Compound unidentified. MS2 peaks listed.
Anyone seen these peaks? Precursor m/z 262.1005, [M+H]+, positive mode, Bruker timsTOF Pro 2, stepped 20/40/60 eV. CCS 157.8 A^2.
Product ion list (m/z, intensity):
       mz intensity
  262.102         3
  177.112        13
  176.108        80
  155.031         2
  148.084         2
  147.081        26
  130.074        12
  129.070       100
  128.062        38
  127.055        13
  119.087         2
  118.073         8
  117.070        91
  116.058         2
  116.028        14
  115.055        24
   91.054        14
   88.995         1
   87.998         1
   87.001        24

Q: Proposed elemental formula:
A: C13H15N3OS
Q: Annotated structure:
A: OCC1(NCc2nncs2)Cc2ccccc2C1
Q: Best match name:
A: (2-{[(1,3,4-thiadiazol-2-yl)methyl]amino}-2,3-dihydro-1H-inden-2-yl)methanol
